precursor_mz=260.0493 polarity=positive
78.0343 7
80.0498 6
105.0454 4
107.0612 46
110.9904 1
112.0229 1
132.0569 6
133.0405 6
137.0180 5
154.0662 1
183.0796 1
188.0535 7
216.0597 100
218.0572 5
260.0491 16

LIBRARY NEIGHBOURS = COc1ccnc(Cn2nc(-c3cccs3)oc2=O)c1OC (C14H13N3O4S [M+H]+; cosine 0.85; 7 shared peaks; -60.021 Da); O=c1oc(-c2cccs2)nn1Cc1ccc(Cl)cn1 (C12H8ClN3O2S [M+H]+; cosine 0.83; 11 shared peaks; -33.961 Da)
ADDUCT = [M+H]+
NEUTRAL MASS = 259.0415
FORMULA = C12H9N3O2S
SMILES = O=c1oc(-c2cccs2)nn1Cc1ccccn1
INSTRUMENT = Bruker timsTOF Pro 2
COLLISION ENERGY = 20 eV
CCS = 155.2
